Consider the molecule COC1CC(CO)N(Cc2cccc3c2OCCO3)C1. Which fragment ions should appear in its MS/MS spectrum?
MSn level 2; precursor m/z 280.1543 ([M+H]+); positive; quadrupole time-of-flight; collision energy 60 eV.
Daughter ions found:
#m/z Abundance
77.0399 999
91.0552 324
93.0351 46
93.0710 145
95.0503 46
103.0556 363
105.0347 618
107.0497 73
121.0654 116
123.0451 162
131.0496 79
134.0367 48
149.0603 680
